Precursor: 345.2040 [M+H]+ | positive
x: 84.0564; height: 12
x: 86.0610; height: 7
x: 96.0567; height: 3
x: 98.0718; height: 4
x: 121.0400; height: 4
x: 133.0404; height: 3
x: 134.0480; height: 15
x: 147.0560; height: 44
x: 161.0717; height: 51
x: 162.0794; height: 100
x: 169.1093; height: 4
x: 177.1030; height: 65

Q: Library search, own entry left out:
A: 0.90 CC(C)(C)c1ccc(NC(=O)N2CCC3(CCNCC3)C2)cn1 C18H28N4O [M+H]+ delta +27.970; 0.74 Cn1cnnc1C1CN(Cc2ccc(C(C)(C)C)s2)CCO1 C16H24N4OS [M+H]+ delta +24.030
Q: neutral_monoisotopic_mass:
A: 344.1961
Q: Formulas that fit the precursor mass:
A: C12H27F3N6S (-0.8 ppm), C17H24N6O2 (+1.9 ppm), C14H30F2N2O3S (+6.4 ppm), C10H29FN8S2 (+7.7 ppm); 39 CHNOPSFCl formulas within 10 ppm
Q: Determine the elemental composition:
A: C17H24N6O2
Q: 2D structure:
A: Cn1cnnc1C1CN(C(=O)Nc2ccc(C(C)(C)C)nc2)CCO1
Q: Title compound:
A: N-(6-tert-butylpyridin-3-yl)-2-(4-methyl-4H-1,2,4-triazol-3-yl)morpholine-4-carboxamide
Q: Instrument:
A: Bruker timsTOF Pro 2
Q: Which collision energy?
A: 60 eV
Q: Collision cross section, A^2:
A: 185.2
